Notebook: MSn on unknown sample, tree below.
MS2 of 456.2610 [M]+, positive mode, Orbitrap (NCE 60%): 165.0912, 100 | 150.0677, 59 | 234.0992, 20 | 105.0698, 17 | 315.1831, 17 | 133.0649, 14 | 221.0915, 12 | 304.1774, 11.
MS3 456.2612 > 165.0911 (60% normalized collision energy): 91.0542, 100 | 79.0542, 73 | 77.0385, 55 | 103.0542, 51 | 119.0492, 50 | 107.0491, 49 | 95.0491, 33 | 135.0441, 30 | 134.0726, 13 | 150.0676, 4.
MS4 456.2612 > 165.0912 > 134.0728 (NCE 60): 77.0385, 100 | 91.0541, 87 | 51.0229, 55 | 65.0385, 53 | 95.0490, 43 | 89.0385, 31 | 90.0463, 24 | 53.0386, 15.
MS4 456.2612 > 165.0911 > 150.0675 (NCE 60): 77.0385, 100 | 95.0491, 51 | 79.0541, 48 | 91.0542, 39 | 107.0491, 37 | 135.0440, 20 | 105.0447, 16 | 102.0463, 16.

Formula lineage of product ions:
C24H34N5O4+ -(C14H21N5O2)-> C10H13O2+ -(CH3O)-> C9H10O+
C24H34N5O4+ -(C14H21N5O2)-> C10H13O2+ -(CH3)-> C9H10O2+
State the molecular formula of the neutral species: C24H34N5O4+
Q: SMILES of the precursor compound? COc1ccc(CC[N+]2=C3N=C4C(C(=O)N(CCC(C)C)C(=O)N4C)N3CCC2)cc1OC
